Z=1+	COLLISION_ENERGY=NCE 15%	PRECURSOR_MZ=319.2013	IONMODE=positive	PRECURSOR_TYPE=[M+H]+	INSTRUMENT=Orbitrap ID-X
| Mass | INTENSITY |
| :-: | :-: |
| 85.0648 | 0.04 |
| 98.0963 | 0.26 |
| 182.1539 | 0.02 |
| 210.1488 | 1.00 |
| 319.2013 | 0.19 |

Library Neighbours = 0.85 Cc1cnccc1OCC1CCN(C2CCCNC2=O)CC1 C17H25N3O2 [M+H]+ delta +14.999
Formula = C18H26N2O3
Name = 3-methyl-4-{[1-(oxane-2-carbonyl)piperidin-4-yl]methoxy}pyridine
Smiles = Cc1cnccc1OCC1CCN(C(=O)C2CCCCO2)CC1
